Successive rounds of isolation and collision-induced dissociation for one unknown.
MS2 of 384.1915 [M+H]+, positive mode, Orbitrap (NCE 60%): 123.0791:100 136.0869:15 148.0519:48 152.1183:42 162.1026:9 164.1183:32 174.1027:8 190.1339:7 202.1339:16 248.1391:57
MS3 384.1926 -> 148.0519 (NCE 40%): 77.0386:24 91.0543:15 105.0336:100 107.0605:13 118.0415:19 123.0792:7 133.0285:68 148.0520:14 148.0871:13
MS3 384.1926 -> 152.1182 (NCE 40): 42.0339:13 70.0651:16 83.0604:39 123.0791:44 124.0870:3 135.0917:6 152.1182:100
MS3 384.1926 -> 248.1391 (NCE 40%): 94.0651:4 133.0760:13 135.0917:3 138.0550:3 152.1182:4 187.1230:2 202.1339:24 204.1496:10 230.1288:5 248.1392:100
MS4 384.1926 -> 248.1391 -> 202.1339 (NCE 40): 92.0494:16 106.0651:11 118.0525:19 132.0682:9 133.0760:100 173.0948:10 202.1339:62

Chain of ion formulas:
C21H26N3O4+ -(C12H18N3O2)-> C9H8O2+
C21H26N3O4+ -(C13H12O4)-> C8H14N3+
C21H26N3O4+ -(C8H8O2)-> C13H18N3O2+ -(CH2O2)-> C12H16N3+
formula: C21H25N3O4
smiles: CCCc1nc(C)cc(N2CC3c4cccc(OC)c4OCC3(C(=O)O)C2)n1
